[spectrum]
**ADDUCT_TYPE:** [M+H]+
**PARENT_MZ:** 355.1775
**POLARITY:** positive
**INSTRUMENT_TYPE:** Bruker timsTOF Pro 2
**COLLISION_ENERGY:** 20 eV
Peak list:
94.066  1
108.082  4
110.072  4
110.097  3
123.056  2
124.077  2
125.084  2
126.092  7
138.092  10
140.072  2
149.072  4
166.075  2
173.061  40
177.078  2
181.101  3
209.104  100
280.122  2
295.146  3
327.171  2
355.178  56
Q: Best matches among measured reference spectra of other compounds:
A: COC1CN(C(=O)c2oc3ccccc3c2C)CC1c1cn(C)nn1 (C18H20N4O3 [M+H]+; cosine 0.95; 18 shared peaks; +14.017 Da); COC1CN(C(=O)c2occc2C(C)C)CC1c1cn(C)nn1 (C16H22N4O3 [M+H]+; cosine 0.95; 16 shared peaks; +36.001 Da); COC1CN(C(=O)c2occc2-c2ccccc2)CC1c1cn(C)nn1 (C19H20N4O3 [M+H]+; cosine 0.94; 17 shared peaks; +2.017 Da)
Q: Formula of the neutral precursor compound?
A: C19H22N4O3
Q: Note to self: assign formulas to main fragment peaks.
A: 209.104 C9H13N4O2+, 173.061 C11H9O2+, 110.072 C5H8N3+
Q: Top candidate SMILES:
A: c1c(C2CN(C(=O)c3oc4ccccc4c3CC)CC2OC)nnn1C
